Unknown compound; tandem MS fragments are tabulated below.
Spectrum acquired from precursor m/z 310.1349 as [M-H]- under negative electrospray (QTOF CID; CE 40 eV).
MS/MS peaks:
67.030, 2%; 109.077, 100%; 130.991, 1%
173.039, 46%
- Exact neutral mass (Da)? 311.1416
- Annotate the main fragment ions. 173.039 C6H9N2O2S-, 109.077 C6H9N2-
- State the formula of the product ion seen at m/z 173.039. C6H9N2O2S-
- Going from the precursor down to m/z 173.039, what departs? C7H11N3
- Formula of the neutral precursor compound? C13H21N5O2S
- Note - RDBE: 6
- Please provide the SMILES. CC(C)n1cc(S(=O)(=O)Nc2cc(C(C)(C)C)n[nH]2)cn1
